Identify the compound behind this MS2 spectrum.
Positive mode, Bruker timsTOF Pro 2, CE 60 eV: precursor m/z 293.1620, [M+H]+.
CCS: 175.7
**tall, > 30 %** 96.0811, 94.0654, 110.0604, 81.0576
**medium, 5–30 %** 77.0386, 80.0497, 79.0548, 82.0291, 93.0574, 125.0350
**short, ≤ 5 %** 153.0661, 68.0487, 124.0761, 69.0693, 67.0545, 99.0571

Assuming [M+H]+, what neutral mass results? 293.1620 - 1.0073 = 292.1547 Da.
16 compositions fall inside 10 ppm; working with C14H20N4O3 (+4.0 ppm; RDBE 7).
Annotated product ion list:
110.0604 C6H8NO+, loss of C8H13N3O2
96.0811 C6H10N+, loss of C8H11N3O3
94.0654 C6H8N+, loss of C8H13N3O3
81.0576 C5H7N+, loss of C9H14N3O3
77.0386 C6H5+, loss of C8H16N4O3
Cleaved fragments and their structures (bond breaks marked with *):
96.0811 *C12CCC1CNC2
94.0654 *C12CCC1CNC2
Verdict: C1CC2(C(=O)NCc3cn(CC)c(=O)[nH]c3=O)CNCC12 (formula C14H20N4O3).
